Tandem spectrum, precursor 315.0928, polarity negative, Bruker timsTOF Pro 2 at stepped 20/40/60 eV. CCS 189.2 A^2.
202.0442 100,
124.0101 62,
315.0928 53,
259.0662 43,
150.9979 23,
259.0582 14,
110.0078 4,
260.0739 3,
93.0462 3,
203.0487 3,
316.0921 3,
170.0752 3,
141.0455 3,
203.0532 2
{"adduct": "[M-H]-", "candidate_formulas": "C15H16N4O2S (+2.2 ppm), C10H17ClN8S (+4.9 ppm), C10H16F4N4OS (+6.3 ppm); 62 CHNOPSFCl formulas within 10 ppm", "formula": "C15H16N4O2S", "precursor_ion": "C15H15N4O2S-", "fragments": "259.0662 C12H11N4OS-; 202.0442 C10H8N3S-; 150.9979 C6H3N2OS-; 124.0101 C5H4N2S-; 110.0078 C5H4NS-", "smiles": "CCC(=O)NCC(=O)Nc1ccnc(Sc2ccccn2)c1"}
